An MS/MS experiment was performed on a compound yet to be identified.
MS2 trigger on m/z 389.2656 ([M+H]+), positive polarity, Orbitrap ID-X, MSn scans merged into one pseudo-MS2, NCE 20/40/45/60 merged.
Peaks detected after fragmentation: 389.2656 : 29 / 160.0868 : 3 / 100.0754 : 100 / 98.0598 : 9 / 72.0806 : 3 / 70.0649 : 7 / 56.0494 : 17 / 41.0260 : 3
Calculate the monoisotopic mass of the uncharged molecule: 388.2587. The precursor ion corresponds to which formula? C20H33N6O2+. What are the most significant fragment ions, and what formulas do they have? 100.0754 C5H10NO+; 98.0598 C5H8NO+; 56.0494 C3H6N+. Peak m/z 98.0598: C5H8NO+. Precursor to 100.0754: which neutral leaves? C15H23N5O. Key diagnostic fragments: 100.0754 = methylene-morpholinium; 70.0649 = pyrrolinium (proline/pyrrolidine immonium). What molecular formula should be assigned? C20H32N6O2. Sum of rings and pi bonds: 8. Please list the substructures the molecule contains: amide, tertiary amine, morpholine, pyrrolidine, pyrimidine. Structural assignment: CN1CC(c2ccnc(N)n2)C2(C1)CN(C(=O)C(C)(C)CN1CCOCC1)C2.
